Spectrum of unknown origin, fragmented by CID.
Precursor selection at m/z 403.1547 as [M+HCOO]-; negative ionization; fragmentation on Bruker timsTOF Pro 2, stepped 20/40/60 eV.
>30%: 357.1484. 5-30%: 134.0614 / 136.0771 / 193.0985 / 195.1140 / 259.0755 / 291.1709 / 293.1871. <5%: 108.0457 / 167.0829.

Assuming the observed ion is [M+HCOO]-, M is 403.1547 - 44.9982 = 358.1565 Da.
73 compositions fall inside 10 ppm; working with C16H26N2O5S (+0.7 ppm; RDBE 5).
Main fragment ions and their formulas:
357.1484 C16H25N2O5S-, loss of formic acid from the adduct (CH2O2)
293.1871 C16H25N2O3-, loss of CH2O4S
291.1709 C16H23N2O3-, loss of CH4O4S
259.0755 C10H15N2O4S-, loss of C7H12O3
195.1140 C10H15N2O2-, loss of C7H12O5S
193.0985 C10H13N2O2-, loss of C7H14O5S
136.0771 C8H10NO-, loss of C9H17NO6S
134.0614 C8H8NO-, loss of C9H19NO6S
108.0457 C6H6NO-, loss of C11H21NO6S
Pieces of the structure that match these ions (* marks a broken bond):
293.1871 *CCC(C(=O)NC)C1(*)CN(C(=O)CC2(O)CCCCC2)C1
291.1709 *CCC(C(=O)NC)C1(*)CN(C(=O)CC2(O)CCCCC2)C1
259.0755 *CC(=O)N1CC2(C1)C(C(=O)NC)CCS2(=O)=O
In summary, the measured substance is CNC(=O)C1CCS(=O)(=O)C12CN(C(=O)CC1(O)CCCCC1)C2, of composition C16H26N2O5S.
